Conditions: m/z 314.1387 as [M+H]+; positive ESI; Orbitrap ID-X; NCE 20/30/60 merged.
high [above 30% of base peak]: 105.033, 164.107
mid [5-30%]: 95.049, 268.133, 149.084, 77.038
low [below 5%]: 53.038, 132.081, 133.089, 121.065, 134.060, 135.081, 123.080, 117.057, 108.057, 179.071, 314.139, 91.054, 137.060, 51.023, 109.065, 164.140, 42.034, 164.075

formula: C18H19NO4
fragments: 268.133 C17H18NO2+, 164.107 C10H14NO+, 149.084 C9H11NO+, 105.033 C7H5O+, 95.049 C6H7O+, 77.038 C6H5+
groups: carboxylic acid; amide; methoxy; benzene ring
smiles: COc1ccccc1CC(C(=O)O)N(C)C(=O)c1ccccc1
